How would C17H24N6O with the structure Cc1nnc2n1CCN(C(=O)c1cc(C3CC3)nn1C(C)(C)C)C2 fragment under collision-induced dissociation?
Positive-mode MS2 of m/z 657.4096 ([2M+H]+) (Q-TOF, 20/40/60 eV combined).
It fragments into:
s (>30%): 273.146; 329.209
m (5-30%): 135.056; 139.098
